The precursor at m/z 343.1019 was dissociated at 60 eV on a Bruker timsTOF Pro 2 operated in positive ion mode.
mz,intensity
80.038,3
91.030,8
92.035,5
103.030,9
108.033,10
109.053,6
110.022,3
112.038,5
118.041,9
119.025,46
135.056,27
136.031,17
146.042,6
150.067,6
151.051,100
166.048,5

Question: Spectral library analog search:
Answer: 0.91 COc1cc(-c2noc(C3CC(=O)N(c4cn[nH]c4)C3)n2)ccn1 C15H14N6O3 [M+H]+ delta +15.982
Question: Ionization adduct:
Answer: [M+H]+
Question: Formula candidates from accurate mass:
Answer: C14H13F3N4O3 (+1.9 ppm), C13H18ClF3N2O3 (-3.5 ppm), C19H18O4S (+6.0 ppm); 93 CHNOPSFCl formulas within 10 ppm
Question: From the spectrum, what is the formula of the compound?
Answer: C14H13F3N4O3
Question: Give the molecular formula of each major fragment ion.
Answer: 166.048 C6H7F3NO+, 146.042 C6H6F2NO+, 112.038 C3H5F3N+
Question: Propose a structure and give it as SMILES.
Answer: COc1cc(-c2noc(C3CC(=O)N(CC(F)(F)F)C3)n2)ccn1
